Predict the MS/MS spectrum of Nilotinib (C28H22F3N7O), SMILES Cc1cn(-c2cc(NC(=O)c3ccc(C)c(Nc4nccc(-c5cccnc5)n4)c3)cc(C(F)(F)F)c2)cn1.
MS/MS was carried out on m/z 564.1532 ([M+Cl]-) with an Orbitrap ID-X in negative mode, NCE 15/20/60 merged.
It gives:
major [> 30 %]: 240.074 [C11H9F3N3-], 266.054, 528.174 [C28H21F3N7O-]
moderate [5–30 %]: 239.043, 261.114 [C16H13N4-]
minor [≤ 5 %]: 81.046 [C4H5N2-], 157.076 [C10H9N2-], 171.067 [C9H7N4-], 213.064 [C10H8F3N2-], 241.059, 246.047
